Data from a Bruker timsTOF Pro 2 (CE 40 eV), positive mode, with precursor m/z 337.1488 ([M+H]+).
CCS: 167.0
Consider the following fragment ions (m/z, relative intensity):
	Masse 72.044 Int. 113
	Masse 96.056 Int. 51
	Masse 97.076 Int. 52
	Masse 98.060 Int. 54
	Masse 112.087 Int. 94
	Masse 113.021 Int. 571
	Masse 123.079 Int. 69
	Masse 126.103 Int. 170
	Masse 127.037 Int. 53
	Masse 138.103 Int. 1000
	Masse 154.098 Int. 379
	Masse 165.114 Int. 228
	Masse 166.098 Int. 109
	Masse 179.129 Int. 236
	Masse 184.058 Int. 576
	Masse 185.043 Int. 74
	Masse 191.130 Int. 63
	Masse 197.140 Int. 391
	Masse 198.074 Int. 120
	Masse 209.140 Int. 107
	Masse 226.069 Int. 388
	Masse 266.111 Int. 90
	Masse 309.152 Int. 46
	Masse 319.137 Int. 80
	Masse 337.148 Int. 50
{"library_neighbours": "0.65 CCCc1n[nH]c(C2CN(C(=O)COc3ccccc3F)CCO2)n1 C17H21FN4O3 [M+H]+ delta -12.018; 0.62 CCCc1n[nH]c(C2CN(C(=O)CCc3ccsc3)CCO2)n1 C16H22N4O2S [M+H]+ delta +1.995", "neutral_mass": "336.1409", "formula": "C13H19F3N4O3", "rdbe": "5", "smiles": "CC(C)c1n[nH]c(C2CN(C(=O)COCC(F)(F)F)CCO2)n1"}
